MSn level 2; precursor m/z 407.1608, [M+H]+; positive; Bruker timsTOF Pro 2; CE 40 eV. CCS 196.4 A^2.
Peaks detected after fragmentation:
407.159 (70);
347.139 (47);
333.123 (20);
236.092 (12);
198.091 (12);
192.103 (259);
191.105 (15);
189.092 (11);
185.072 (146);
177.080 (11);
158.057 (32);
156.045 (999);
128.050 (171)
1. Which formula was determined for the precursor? C23H23N2O5+
2. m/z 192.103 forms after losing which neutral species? C12H9NO3
3. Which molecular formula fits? C23H22N2O5
4. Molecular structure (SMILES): COc1cc2c(cc1OC)C(CC(=O)O)N(C(=O)c1cncc3ccccc13)CC2
